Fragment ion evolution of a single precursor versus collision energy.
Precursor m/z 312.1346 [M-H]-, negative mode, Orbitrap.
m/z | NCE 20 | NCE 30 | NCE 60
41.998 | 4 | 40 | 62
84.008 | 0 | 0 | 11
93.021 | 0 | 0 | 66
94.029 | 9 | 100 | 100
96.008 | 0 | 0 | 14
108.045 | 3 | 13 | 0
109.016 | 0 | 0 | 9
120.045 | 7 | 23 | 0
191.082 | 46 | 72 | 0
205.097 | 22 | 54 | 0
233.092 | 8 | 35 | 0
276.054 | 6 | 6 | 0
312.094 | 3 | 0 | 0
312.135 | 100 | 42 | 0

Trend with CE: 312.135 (C17H18N3O3-) dominant early, 94.029 (C5H4NO-) dominant late.
Question: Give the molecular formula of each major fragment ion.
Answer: 233.092 C12H13N2O3-, 205.097 C11H13N2O2-, 191.082 C10H11N2O2-, 120.045 C7H6NO-, 108.045 C6H6NO-, 94.029 C5H4NO-, 41.998 CNO-
Question: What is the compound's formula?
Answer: C17H19N3O3
Question: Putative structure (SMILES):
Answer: O=C(NCC(O)c1ccccn1)c1ccnc(OCC2CC2)c1
